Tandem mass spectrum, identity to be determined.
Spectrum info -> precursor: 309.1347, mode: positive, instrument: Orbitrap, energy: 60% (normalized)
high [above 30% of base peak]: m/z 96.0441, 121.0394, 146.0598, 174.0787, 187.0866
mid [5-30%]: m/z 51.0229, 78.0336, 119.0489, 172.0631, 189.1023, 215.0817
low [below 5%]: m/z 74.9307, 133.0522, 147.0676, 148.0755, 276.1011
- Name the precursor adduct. [M+H]+
- Monoisotopic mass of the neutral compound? 308.1273
- Elemental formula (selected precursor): C17H17N4O2+
- Formula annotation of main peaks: 215.0817 C12H11N2O2+; 189.1023 C11H13N2O+; 187.0866 C11H11N2O+; 174.0787 C10H10N2O+; 172.0631 C10H8N2O+; 121.0394 C6H5N2O+; 78.0336 C5H4N+
- What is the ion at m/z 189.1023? C11H13N2O+
- What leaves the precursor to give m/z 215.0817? C5H6N2
- What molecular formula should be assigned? C17H16N4O2
- Sum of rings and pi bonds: 12
- Functional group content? amide, methoxy, benzene ring, pyridine, pyrazole
- Tentative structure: COc1ccc(-c2cc(C(=O)Nc3ccccn3)n(C)n2)cc1
- Known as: EiM08-38451
